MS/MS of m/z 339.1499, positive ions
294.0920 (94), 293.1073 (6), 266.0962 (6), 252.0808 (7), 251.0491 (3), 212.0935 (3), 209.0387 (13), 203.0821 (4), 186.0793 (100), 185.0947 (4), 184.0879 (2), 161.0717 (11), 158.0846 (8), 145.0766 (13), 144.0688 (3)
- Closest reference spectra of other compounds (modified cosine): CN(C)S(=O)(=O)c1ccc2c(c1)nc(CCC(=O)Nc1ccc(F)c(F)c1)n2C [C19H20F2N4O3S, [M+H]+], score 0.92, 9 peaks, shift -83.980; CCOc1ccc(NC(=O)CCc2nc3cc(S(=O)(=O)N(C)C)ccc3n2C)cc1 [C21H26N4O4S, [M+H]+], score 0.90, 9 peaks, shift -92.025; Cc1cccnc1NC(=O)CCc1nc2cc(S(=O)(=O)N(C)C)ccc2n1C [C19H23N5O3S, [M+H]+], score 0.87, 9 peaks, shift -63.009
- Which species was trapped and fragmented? [M+H]+
- Neutral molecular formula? C15H22N4O3S
- What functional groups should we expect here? amide, sulfonamide, benzene ring, imidazole
- Structure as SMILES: CCNC(=O)CCc1nc2cc(S(=O)(=O)N(C)C)ccc2n1C
- Instrument: Bruker timsTOF Pro 2
- Energy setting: 40 eV
